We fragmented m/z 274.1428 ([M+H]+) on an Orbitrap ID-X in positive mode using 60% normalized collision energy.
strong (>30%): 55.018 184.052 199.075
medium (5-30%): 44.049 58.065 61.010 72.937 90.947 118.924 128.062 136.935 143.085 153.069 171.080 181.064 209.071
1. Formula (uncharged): C16H19NO3
2. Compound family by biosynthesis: Alkaloids / Tyrosine alkaloids
3. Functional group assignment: phenol, alcohol, tertiary amine, benzene ring
4. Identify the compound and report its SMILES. CN1CCC23C=CC(O)CC2Oc2c(O)ccc(c23)C1
5. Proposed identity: Sanguinine
